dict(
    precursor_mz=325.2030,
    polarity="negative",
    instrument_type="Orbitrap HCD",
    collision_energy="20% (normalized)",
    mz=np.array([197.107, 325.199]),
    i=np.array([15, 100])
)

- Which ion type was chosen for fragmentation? [M-H]-
- Formula: C19H26N4O
